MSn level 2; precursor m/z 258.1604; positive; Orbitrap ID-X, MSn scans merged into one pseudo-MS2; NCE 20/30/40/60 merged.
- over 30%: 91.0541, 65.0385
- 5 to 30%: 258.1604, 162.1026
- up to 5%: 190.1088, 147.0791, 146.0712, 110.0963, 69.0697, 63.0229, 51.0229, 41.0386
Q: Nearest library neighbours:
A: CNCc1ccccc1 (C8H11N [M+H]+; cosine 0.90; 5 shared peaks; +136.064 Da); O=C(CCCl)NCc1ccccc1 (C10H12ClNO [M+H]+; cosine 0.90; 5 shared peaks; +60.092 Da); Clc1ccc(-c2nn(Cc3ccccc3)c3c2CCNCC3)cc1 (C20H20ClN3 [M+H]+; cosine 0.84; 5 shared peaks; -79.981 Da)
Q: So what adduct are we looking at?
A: [M+H]+
Q: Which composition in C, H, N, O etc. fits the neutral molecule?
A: C15H19N3O
Q: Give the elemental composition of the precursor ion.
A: C15H20N3O+
Q: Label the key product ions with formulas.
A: 162.1026 C9H12N3+; 147.0791 C8H9N3+; 146.0712 C8H8N3+; 91.0541 C7H7+
Q: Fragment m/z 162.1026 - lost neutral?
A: C6H8O
Q: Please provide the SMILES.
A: c1ccc(CNc2nnc(CC3CCCC3)o2)cc1
